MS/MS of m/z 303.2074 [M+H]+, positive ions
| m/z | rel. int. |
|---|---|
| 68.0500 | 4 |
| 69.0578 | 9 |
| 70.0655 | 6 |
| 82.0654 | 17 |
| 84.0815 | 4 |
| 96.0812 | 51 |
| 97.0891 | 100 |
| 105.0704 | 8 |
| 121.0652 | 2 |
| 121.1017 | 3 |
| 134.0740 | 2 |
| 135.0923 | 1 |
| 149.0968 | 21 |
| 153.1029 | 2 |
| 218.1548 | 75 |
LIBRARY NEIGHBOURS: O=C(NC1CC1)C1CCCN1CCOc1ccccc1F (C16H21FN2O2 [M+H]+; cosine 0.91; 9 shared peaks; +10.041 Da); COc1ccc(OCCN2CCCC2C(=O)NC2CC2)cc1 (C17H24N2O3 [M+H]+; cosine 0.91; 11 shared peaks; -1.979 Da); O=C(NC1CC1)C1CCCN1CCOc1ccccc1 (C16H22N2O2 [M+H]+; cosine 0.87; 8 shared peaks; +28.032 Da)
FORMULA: C18H26N2O2
PRECURSOR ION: C18H27N2O2+
FRAGMENTS: 218.1548 C14H20NO+; 149.0968 C10H13O+; 105.0704 C8H9+; 97.0891 C6H11N+; 96.0812 C6H10N+; 82.0654 C5H8N+; 70.0655 C4H8N+; 69.0578 C4H7N+
RDBE: 7
SMILES: Cc1cccc(C)c1OCCN1CCCC1C(=O)NC1CC1
INSTRUMENT: Bruker timsTOF Pro 2
COLLISION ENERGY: 40 eV
CCS: 176.4
